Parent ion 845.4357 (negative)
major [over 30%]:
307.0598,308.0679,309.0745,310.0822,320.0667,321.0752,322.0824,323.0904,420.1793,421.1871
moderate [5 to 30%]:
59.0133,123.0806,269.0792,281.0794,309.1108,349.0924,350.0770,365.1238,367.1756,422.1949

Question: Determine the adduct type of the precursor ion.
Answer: [M-H]-
Question: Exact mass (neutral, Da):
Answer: 846.4415
Question: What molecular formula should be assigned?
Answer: C46H62N4O11
Question: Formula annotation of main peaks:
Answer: 59.0133 C2H3O2-
Question: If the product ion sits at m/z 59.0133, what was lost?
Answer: C44H58N4O9
Question: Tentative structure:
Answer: COC1C=COC2(C)Oc3c(C)c(O)c4c(c3C2=O)C2=NC3(CCN(CC(C)C)CC3)NC2=C(NC(=O)C(C)=CC=CC(C)C(O)C(C)C(O)C(C)C(OC(C)=O)C1C)C4=O
Question: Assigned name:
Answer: Rifabutin
Question: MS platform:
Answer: Orbitrap ID-X
Question: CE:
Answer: 60% (normalized)
